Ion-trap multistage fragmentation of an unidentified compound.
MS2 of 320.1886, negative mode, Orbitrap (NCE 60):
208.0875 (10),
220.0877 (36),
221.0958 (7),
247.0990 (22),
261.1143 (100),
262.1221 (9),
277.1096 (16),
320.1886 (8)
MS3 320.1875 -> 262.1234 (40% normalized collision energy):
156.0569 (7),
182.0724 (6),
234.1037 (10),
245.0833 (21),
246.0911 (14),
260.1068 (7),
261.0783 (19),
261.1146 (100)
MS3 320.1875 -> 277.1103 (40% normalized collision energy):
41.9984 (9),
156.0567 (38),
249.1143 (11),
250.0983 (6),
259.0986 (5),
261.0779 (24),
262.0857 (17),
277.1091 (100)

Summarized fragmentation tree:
C19H22N5- -(C3H8N)-> C16H14N4-
{"adduct": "[M-H]-", "formula": "C19H23N5", "smiles": "CC(C)c1cc(NCCN(C)C)n2c(nc3ccccc32)c1C#N"}
